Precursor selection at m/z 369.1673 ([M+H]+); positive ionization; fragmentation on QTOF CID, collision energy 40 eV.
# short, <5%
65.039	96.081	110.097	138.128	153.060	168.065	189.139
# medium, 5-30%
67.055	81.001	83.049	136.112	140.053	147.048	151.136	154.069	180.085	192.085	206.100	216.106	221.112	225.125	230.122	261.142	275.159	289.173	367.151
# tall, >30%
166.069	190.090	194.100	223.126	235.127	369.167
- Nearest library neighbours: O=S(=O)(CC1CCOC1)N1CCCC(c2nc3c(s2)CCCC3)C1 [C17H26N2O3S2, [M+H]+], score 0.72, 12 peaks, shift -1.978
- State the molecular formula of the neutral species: C18H28N2O2S2
- Assign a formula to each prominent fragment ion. 235.127 C13H19N2S+; 223.126 C12H19N2S+; 194.100 C11H16NS+; 190.090 C8H16NO2S+; 166.069 C9H12NS+
- What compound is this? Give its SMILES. CS(=O)(=O)CC1(CN2CCCC(c3nc4c(s3)CCCC4)C2)CC1
